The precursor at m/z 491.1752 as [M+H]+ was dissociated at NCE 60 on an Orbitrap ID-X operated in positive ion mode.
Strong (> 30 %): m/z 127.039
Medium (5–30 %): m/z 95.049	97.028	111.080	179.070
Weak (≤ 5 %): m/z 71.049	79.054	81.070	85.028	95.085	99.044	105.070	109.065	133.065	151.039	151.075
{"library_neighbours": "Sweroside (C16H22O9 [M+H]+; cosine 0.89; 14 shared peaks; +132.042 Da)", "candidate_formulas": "C21H29F2N2O7P (-0.2 ppm), C21H30O13 (-1.5 ppm), C13H22F4N10O6 (+3.9 ppm), C21H32FN2O6PS (-4.8 ppm); 186 CHNOPSFCl formulas within 5 ppm", "formula": "C21H30O13", "rdbe": "7", "smiles": "C=CC1C(OC2OC(COC3OCC(O)(CO)C3O)C(O)C(O)C2O)OC=C2C(=O)OCCC21", "name": "6'-O-beta-D-Apiofuranosylsweroside"}
